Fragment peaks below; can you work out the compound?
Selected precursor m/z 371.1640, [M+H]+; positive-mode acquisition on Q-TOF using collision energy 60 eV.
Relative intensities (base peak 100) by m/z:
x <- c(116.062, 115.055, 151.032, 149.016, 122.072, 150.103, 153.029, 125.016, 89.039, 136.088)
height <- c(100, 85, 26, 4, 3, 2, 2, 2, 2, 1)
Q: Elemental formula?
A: C20H23ClN4O
Q: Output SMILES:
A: c1cc(N2CCCN(C(=O)C3(c4cccc(Cl)c4)CC3)CC2)nnc1C
Q: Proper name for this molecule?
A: 1-[1-(3-chlorophenyl)cyclopropanecarbonyl]-4-(6-methylpyridazin-3-yl)-1,4-diazepane
